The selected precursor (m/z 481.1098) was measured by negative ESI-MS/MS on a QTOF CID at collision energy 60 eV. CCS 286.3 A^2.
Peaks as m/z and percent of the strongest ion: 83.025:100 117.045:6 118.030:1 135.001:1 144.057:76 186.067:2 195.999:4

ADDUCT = [M+HCOO]-
NEUTRAL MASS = 436.1114
PRECURSOR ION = C21H20ClF2N4O5-
FORMULA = C20H19ClF2N4O3
RDBE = 12
SMILES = COc1ccccc1C(NC(=O)NC(c1cccc(Cl)c1)C(F)F)c1noc(C)n1
